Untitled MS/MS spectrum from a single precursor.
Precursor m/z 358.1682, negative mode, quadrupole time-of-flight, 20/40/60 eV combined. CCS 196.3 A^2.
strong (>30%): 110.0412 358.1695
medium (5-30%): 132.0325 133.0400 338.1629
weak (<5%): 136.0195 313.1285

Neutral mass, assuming [M-H]-: 358.1682 + 1.0073 = 359.1755 Da.
Of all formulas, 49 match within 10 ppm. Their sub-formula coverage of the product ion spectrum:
C18H22FN5O2 -0.8 ppm, 97%
C15H23F2N5O3 -4.0 ppm, 98%
C16H27FN3O3P -5.4 ppm, 98%
Although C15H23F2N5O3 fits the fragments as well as C18H22FN5O2 does, the formula is C18H22FN5O2 (-0.8 ppm, RDBE 10).
Explaining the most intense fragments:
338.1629 C18H20N5O2-, loss of hydrogen fluoride (FH)
133.0400 C7H5N2O-, loss of C11H16FN3O
110.0412 C6H5FN-, loss of C12H16N4O2
The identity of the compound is CN1C(=O)CCC(CNC(=O)Cc2ncccc2F)C1c1cnn(C)c1, formula C18H22FN5O2.
